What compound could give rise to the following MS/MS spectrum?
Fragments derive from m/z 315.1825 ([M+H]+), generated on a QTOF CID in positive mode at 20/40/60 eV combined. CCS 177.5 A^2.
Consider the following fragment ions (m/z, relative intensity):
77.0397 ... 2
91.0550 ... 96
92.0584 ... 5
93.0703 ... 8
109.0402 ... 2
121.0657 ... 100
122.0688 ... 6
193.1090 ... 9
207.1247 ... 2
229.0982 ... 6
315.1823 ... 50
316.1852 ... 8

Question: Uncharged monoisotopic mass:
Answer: 314.1743
Question: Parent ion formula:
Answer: C17H23N4O2+
Question: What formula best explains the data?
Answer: C17H22N4O2
Question: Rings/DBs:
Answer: 9
Question: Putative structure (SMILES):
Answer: COc1ccccc1CN1CCN(C(=O)c2cc(C)n[nH]2)CC1
